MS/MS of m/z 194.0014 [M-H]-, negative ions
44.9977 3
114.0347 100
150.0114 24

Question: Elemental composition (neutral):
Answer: C9H6ClNO2
Question: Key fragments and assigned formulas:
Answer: 150.0114 C8H5ClN-, 114.0347 C8H4N-
Question: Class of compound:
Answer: Organoheterocyclic compounds / Indoles and derivatives
Question: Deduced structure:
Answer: O=C(O)c1cc2cc(Cl)ccc2[nH]1
Question: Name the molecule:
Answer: 5-Chloroindole-2-carboxylic acid
Question: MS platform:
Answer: Orbitrap ID-X
Question: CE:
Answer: NCE 60%
